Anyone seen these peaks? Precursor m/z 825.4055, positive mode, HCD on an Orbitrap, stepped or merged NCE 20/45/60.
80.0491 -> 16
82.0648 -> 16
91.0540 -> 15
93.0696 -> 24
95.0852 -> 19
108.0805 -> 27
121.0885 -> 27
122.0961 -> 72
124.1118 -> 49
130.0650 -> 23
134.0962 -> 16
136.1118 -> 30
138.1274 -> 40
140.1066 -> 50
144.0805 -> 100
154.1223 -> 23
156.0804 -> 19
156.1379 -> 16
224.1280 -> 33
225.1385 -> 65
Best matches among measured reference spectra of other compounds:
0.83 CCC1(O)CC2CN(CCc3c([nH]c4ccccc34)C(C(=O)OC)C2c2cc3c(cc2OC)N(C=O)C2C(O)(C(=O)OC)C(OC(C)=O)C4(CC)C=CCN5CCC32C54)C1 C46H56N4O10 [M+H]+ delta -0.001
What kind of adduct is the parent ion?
[M+H]+
What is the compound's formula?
C46H56N4O10
Precursor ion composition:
C46H57N4O10+
Can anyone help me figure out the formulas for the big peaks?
225.1385 C15H17N2+; 144.0805 C10H10N+; 122.0961 C8H12N+
Sum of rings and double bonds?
21
Annotated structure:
CCC1(O)CC2CN(CCc3c([nH]c4ccccc34)C(C(=O)OC)(c3cc4c(cc3OC)N(C=O)C3C(O)(C(=O)OC)C(OC(C)=O)C5(CC)C=CCN6CCC43C65)C2)C1
Identified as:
vincristine
Q: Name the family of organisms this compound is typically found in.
Apocynaceae
